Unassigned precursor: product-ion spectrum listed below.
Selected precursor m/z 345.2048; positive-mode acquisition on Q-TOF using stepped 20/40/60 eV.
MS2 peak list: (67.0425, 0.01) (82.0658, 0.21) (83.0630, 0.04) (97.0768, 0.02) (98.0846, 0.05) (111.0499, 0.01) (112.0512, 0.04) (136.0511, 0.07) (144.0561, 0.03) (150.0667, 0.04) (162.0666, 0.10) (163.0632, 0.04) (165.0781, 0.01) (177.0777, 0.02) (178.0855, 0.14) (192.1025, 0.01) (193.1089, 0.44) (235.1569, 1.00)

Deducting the [M+H]+ adduct from the precursor gives 345.2048 - 1.0073 = 344.1975 Da.
For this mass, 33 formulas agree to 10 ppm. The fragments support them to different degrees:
C12H27F3N6S +1.5 ppm, 94%
C17H24N6O2 +4.2 ppm, 98%
C12H25ClN10 +6.7 ppm, 96%
C17H24N6O2 and C12H25ClN10 explain the fragments about equally well. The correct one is C17H24N6O2 (+4.2 ppm, RDBE 9).
Annotated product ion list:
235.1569 C12H19N4O+, loss of C5H6N2O
193.1089 C9H13N4O+, loss of C8H12N2O
162.0666 C8H8N3O+, loss of C9H17N3O
136.0511 C6H6N3O+, loss of C11H19N3O
112.0512 C4H6N3O+, loss of C13H19N3O
98.0846 C5H10N2+, loss of C12H15N4O2
82.0658 C5H8N+, loss of C12H17N5O2
Interpreted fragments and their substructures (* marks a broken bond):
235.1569 *C1CN(c2nccnc2OC(C)C)CCN1C
98.0846 *C1CN(*)CCN1C
The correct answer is 2-[3-(3-cyclopropyl-1,2,4-oxadiazol-5-yl)-4-methylpiperazin-1-yl]-3-(propan-2-yloxy)pyrazine, C17H24N6O2, SMILES CC(C)Oc1nccnc1N1CCN(C)C(c2nc(C3CC3)no2)C1.
